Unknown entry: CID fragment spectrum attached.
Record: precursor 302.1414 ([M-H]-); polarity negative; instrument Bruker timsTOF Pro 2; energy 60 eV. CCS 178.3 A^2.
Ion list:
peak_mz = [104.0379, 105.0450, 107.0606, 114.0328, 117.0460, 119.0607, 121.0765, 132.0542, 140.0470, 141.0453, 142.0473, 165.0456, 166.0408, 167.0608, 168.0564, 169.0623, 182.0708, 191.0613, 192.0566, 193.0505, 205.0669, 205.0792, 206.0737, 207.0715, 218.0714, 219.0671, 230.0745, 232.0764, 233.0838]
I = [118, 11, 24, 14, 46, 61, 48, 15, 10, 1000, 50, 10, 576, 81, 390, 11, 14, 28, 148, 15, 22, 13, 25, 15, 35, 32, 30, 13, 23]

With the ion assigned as [M-H]-, the free molecule has mass 302.1414 + 1.0073 = 303.1487.
Even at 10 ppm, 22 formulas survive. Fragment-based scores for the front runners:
C18H17N5 +0.9 ppm, 96%
C15H18FN5O -2.8 ppm, 87%
C17H22ClN3 -5.1 ppm, 69%
The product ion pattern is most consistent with C18H17N5 (mass error +0.9 ppm, RDBE 13).
How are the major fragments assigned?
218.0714 C14H8N3-, loss of C4H8N2
168.0564 C10H6N3-, loss of C8H10N2
167.0608 C11H7N2-, loss of C7H9N3
166.0408 C10H4N3-, loss of C8H12N2
141.0453 C9H5N2-, loss of C9H11N3
121.0765 C7H9N2-, loss of C11H7N3
119.0607 C7H7N2-, loss of C11H9N3
117.0460 C7H5N2-, loss of C11H11N3
104.0379 C6H4N2-, loss of C12H12N3
Likely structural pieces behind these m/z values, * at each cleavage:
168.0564 *Nc1cc(C#N)c2ccccc2n1
166.0408 *Nc1cc(C#N)c2ccccc2n1
141.0453 *Nc1cc(*)c2ccccc2n1
121.0765 *c1c2c(nn1C)CCC2
Best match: Cn1nc2c(c1CNc1cc(C#N)c3ccccc3n1)CCC2 [C18H17N5]
